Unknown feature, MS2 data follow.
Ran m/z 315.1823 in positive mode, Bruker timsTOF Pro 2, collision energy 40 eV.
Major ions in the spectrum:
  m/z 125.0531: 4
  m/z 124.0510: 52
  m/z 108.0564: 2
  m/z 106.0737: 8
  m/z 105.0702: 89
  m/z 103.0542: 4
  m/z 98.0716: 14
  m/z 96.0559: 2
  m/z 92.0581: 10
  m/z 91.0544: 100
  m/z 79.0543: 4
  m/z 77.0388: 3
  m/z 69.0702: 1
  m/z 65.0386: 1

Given [M+H]+, one obtains M = 315.1823 - 1.0073 = 314.1750 Da.
10 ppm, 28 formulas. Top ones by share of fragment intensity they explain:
C14H23FN4O3 -1.3 ppm, 99%
C17H22N4O2 +2.4 ppm, 99%
C15H27N2O3P -2.9 ppm, 100%
Fragment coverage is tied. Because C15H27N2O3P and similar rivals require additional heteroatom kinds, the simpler C17H22N4O2 is chosen (+2.4 ppm; RDBE 9).
Candidate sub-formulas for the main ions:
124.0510 C5H6N3O+, loss of C12H17NO
105.0702 C8H9+, loss of C9H14N4O2
103.0542 C8H7+, loss of C9H16N4O2
98.0716 C4H8N3+, loss of C13H15NO2
79.0543 C6H7+, loss of C11H16N4O2
Compound: C(C)(NC(=O)C(=O)Nc1ccn(C)n1)C(C)(C)c1ccccc1; Formula: C17H22N4O2
